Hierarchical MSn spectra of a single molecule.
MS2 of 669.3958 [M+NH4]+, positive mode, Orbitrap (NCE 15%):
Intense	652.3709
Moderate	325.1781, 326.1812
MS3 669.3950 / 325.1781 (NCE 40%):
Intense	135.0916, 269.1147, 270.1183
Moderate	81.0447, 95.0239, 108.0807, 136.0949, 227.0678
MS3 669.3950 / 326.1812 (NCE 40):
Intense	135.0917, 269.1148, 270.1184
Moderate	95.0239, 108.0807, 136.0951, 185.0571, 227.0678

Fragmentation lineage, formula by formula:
C34H57N2O11+, minus C13H32N2O8 gives C21H25O3+
1. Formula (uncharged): C34H53NO11
2. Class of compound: Benzenoids / Phenanthrenes and derivatives
3. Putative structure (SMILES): C(COCCOCCOCCOC)OCCOCCOCCOC1CCC2(O)C3Cc4ccc(O)c5c4C2(CCN3CC=C)C1O5
4. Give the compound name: Naloxegol
